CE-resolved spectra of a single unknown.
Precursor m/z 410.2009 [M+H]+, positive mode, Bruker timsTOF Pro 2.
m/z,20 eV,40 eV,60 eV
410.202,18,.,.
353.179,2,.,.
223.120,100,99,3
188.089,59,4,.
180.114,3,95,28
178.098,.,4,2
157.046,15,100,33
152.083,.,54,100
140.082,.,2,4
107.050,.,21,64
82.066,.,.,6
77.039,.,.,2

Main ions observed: 188.089 C9H12F2NO+, 180.114 C9H14N3O+, 157.046 C8H7F2O+, 107.050 C7H7O+. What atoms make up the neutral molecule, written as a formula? C19H25F2N5O3. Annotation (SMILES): CN(Cc1ccc(OC(F)F)cc1)C(=O)NCCCn1nc2n(c1=O)CCCC2.
